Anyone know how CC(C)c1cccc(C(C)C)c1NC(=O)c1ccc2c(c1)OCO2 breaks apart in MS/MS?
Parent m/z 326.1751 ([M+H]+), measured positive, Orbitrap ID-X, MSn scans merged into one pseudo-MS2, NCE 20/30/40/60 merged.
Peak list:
above 30% of base peak: 65.0385 [C5H5+], 149.0232 [C8H5O3+], 242.0811 [C14H12NO3+], 284.1283 [C17H18NO3+]
5-30%: 92.0493 [C6H6N+], 120.0442 [C7H6NO+], 121.0284 [C7H5O2+], 123.0439 [C7H7O2+], 326.1754 [C20H24NO3+]
below 5%: 51.0229, 77.0385 [C6H5+], 93.0334 [C6H5O+], 95.0490 [C6H7O+], 139.0389
